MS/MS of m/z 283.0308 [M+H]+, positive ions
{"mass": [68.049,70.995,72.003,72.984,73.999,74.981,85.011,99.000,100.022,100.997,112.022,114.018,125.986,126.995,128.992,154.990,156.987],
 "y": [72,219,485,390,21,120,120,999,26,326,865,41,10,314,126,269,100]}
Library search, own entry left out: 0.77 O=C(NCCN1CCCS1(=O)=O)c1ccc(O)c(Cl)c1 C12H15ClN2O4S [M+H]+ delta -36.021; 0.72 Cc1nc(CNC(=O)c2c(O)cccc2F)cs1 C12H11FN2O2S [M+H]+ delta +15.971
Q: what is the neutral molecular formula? C12H11ClN2O2S
Assign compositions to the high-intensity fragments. 126.995 C6H4ClO+; 112.022 C5H6NS+; 99.000 C5H4Cl+
Resolved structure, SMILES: Cc1csc(CNC(=O)c2cc(Cl)ccc2O)n1
MS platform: Bruker timsTOF Pro 2
Which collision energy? 60 eV
Collision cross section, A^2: 162.7
